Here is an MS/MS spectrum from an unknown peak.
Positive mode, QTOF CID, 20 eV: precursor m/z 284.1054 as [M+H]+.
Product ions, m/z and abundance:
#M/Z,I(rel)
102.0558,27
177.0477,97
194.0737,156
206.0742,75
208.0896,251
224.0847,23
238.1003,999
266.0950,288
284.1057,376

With [M+H]+ as the ion type, we get M = 284.1054 - 1.0073 = 283.0981.
10 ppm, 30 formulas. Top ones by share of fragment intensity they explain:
C14H18ClNO3 +2.1 ppm, 100%
C13H18NO4P +2.8 ppm, 100%
C12H14FN3O4 +4.6 ppm, 100%
C8H19ClN5O2P +5.8 ppm, 100%
C7H15ClFN7O2 +7.6 ppm, 100%
Explained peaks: C14H18ClNO3 ties C13H18NO4P. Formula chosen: C14H18ClNO3 (+2.1 ppm, RDBE 6).
Working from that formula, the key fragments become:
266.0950 C14H17ClNO2+, loss of water (H2O)
238.1003 C13H17ClNO+, loss of CH2O2
208.0896 C12H15ClN+, loss of C2H4O3
206.0742 C12H13ClN+, loss of C2H6O3
194.0737 C11H13ClN+, loss of C3H6O3
177.0477 C11H10Cl+, loss of C3H9NO3
Substructure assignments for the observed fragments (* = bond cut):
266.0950 *C1(Cc2cccc(Cl)c2)CCN(C(=O)COC)C1
238.1003 *CC(=O)N1CCC(*)(Cc2cccc(Cl)c2)C1
194.0737 *N1CCC(*)(Cc2cccc(Cl)c2)C1
Result: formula C14H18ClNO3, SMILES COCC(=O)N1CCC(O)(Cc2cccc(Cl)c2)C1
